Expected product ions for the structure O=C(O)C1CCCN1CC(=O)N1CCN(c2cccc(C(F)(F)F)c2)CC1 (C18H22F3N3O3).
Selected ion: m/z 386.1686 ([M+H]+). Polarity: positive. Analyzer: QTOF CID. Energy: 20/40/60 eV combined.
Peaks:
strong (>30%): 100.0762 128.0712 340.1639 386.1693
medium (5-30%): 70.0653 82.0653 84.0808
weak (<5%): 110.0607 231.1112
